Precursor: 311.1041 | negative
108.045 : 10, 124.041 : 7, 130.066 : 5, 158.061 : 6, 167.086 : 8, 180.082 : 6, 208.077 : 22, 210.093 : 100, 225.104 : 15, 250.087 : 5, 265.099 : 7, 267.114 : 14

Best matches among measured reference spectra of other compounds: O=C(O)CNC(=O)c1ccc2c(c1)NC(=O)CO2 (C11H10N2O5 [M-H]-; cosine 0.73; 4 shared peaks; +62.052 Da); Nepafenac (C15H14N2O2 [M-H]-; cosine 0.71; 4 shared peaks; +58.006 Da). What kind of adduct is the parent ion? [M-H]-. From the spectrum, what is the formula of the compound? C17H16N2O4. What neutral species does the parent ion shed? CO2 (carbon dioxide) to 267.114; CH2O2 (formic acid (or H2O + CO)) to 265.099. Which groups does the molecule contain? carboxylic acid; amide; benzene ring; pyridine. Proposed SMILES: Cn1cc(C(=O)N2Cc3ccccc3CC2C(=O)O)ccc1=O. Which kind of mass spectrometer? Bruker timsTOF Pro 2. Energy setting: 40 eV. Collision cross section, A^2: 174.9.
